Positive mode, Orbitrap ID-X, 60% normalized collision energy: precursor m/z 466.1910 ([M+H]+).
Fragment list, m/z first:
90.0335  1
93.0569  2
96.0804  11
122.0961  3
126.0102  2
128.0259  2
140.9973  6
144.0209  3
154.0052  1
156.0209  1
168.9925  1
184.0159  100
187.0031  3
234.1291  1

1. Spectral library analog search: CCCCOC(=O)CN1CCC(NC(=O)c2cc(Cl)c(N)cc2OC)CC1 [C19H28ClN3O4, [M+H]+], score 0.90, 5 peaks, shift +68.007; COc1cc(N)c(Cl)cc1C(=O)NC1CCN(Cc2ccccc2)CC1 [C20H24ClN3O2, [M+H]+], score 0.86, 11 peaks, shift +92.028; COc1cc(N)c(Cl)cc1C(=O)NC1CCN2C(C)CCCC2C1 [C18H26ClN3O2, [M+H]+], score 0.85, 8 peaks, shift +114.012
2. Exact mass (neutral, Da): 465.1831
3. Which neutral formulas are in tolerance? C14H32ClN5O10 (-0.1 ppm), C23H29ClFN3O4 (+1.4 ppm), C17H30ClFN7O3P (+3.6 ppm); 110 CHNOPSFCl formulas within 5 ppm
4. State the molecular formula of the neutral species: C23H29ClFN3O4
5. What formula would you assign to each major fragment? 184.0159 C8H7ClNO2+; 122.0961 C8H12N+; 96.0804 C6H10N+
6. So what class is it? Benzene and substituted derivatives / Benzoic acids and derivatives
7. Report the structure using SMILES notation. C(CCN1CCC(NC(=O)c2cc(Cl)c(N)cc2OC)C(OC)C1)Oc1ccc(F)cc1
8. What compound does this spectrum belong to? cisapride
